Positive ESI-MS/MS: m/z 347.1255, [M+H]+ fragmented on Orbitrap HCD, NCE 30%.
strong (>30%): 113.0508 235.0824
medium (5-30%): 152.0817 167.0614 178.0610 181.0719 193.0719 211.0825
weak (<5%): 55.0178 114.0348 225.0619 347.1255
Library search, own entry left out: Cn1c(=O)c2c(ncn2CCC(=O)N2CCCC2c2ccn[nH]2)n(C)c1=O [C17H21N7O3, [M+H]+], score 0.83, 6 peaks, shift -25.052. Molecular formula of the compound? C15H15FN6O3. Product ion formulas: 235.0824 C10H11N4O3+; 181.0719 C7H9N4O2+; 178.0610 C8H8N3O2+; 167.0614 C8H8FN2O+; 113.0508 C5H6FN2+. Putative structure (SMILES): Cn1c(=O)c2c(ncn2CCC(=O)Nc2ccncc2F)n(C)c1=O.
